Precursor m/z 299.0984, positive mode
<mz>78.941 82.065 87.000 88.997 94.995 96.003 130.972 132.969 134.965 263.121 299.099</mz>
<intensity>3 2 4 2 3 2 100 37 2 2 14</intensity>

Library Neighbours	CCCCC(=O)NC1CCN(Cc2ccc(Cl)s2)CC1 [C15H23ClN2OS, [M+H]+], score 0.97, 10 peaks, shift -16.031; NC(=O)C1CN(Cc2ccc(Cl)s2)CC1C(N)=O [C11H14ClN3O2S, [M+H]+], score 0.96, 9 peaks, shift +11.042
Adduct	[M+H]+
Neutral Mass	298.0907
Candidate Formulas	C14H19ClN2OS (+1.5 ppm), C10H19ClN2O6 (-6.8 ppm), C15H14N4OS (+7.7 ppm), C7H15F5N4OS (+8.2 ppm), C11H19FO6S (+8.3 ppm); 49 CHNOPSFCl formulas within 10 ppm
Formula	C14H19ClN2OS
Precursor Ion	C14H20ClN2OS+
Fragments	130.972 C5H4ClS+
Smiles	O=C(NC1CCN(Cc2ccc(Cl)s2)CC1)C1CC1
Instrument	Bruker timsTOF Pro 2
Collision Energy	stepped 20/40/60 eV
Ccs	167.5
